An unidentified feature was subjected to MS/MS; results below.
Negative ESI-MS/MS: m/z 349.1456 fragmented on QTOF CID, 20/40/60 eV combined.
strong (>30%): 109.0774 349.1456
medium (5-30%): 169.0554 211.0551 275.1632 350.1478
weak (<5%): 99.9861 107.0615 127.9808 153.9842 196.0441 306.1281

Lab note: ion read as [M-H]-, so M = 349.1456 + 1.0073 = 350.1529 Da.
Formula: C15H22N6O2S, +1.1 ppm, RDBE 8 (one of 69 candidates at 10 ppm).
Assigned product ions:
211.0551 C9H11N2O2S-, loss of C6H10N4
196.0441 C9H10NO2S-, loss of C6H11N5
169.0554 C6H9N4S-, loss of C9H12N2O2
109.0774 C6H9N2-, loss of C9H12N4O2S
These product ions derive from CC(C)(C)c1cc(NC(=O)CSc2nnnn2C2CCCC2)on1, molecular formula C15H22N6O2S.
